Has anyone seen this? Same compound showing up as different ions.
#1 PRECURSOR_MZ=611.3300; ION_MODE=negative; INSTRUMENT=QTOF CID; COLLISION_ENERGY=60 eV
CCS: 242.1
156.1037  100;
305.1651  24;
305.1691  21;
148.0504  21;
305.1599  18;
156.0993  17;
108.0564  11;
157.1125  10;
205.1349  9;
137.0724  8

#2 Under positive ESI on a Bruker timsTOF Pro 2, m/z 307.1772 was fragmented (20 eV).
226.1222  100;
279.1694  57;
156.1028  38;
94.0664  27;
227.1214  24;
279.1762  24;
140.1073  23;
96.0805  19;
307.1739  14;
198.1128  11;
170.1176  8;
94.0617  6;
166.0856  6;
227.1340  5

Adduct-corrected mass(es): 306.1686 from 611.3300 as [2M-H]-, 306.1699 from 307.1772 as [M+H]+.
Which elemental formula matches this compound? C15H22N4O3. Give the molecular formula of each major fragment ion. from the [2M-H]- precursor, 305.1599 C15H21N4O3-, 156.1037 C8H14NO2-, 148.0504 C7H6N3O-, 108.0564 C5H6N3-. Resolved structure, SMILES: O=C(O)CCC1CCCN(C(=O)Cn2cc(C3CC3)nn2)C1.
